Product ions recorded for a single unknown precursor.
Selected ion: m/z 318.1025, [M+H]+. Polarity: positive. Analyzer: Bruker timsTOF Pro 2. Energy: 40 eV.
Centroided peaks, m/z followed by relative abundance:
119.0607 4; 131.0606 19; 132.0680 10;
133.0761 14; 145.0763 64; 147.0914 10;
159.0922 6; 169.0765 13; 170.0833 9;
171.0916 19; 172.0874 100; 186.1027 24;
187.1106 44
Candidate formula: C14H15N5O2S. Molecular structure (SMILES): Cc1cc(C)n(-c2ccccc2NS(=O)(=O)c2cn[nH]c2)n1. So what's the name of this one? N-[2-(3,5-dimethyl-1H-pyrazol-1-yl)phenyl]-1H-pyrazole-4-sulfonamide.
